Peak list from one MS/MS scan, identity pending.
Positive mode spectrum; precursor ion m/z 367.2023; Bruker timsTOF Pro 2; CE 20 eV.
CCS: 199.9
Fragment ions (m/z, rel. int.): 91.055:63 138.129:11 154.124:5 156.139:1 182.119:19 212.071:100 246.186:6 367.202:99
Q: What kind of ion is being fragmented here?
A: [M+H]+
Q: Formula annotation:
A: C22H26N2O3
Q: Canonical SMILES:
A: O=C(c1ccc(OCc2ccccc2)nc1)N1CCC(C2CCCO2)CC1
Q: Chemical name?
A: 2-(benzyloxy)-5-[4-(oxolan-2-yl)piperidine-1-carbonyl]pyridine
